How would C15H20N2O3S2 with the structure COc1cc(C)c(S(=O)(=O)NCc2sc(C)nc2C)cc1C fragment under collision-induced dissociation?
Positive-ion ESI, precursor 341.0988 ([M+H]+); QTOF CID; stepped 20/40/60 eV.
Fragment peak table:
>30%: 141.0484 [C6H9N2S+], 341.1002 [C15H21N2O3S2+] | 5-30%: 100.0220 [C4H6NS+], 113.0298 [C5H7NS+], 114.0375 [C5H8NS+], 126.0376 [C6H8NS+], 127.0353, 142.0557 [C6H10N2S+] | <5%: 101.0294, 135.0809 [C9H11O+], 199.0431 [C9H11O3S+]
CCS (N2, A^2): 181.0
